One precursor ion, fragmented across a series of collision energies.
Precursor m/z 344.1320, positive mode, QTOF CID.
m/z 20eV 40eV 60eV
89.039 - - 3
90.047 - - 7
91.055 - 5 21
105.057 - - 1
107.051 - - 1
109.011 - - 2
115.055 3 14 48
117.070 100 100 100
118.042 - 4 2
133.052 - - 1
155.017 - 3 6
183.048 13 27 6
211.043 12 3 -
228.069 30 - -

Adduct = [M+H]+
Fragments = 228.069 C10H14NO3S+; 211.043 C10H11O3S+; 183.048 C9H11O2S+; 117.070 C9H9+; 115.055 C9H7+; 91.055 C7H7+
Formula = C19H21NO3S
Smiles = CCS(=O)(=O)c1cccc(CC(=O)NC2CCc3ccccc32)c1
